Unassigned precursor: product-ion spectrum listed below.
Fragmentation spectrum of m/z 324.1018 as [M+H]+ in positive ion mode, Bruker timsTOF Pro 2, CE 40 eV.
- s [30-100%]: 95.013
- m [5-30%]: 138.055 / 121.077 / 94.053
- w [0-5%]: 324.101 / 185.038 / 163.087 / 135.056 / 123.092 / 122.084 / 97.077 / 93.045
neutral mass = 323.0940
precursor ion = C14H18N3O4S+
fragments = 138.055 C7H8NO2+; 123.092 C7H11N2+; 122.084 C7H10N2+; 121.077 C7H9N2+; 95.013 C5H3O2+; 94.053 C5H6N2+
formula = C14H17N3O4S
rdbe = 8
groups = amide, furan, pyrazole
smiles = CCn1cc(C2CS(=O)(=O)CCN2C(=O)c2ccco2)cn1
